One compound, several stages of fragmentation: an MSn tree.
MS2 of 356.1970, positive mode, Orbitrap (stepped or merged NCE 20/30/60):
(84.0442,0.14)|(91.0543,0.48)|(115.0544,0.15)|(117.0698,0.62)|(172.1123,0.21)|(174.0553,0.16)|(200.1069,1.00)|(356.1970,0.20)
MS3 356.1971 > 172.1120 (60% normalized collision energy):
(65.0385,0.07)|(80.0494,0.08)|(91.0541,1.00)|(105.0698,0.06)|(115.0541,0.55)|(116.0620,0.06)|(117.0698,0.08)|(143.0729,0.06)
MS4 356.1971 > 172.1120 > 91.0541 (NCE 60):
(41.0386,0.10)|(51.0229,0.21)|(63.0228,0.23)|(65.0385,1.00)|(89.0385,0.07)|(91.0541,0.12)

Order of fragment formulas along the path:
C20H26N3O3+ -(C8H12N2O3)-> C12H14N+ -(C5H7N)-> C7H7+
Selected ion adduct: [M+H]+
What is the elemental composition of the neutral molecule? C20H25N3O3
Canonical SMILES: C1C(c2ccccc2)C1N1CC(NC(=O)C2(C)CCC(=O)NC2)CC1=O
